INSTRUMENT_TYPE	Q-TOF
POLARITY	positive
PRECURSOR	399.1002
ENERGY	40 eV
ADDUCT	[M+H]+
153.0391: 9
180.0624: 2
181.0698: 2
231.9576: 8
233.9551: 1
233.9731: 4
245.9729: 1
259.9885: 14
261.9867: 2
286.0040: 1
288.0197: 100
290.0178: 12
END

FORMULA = C17H21BrF2N4
SMILES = Cn1ccc(CNCc2c(Br)cc(F)c(F)c2N2CCCCC2)n1
